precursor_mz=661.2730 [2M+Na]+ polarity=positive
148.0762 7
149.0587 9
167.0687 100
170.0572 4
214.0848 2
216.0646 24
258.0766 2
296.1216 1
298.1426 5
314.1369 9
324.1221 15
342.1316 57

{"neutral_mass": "319.1420", "formula": "C17H21NO5", "fragments": "342.1316 C17H21NNaO5+; 314.1369 C16H21NNaO4+; 216.0646 C12H10NO3+; 149.0587 C9H9O2+; 148.0762 C9H10NO+", "groups": "carboxylic acid, amide, alcohol, benzene ring", "smiles": "O=C(O)C1c2ccccc2OCCN1C(=O)CC1(O)CCCC1", "instrument": "Bruker timsTOF Pro 2", "collision_energy": "60 eV", "ccs": "249.6"}
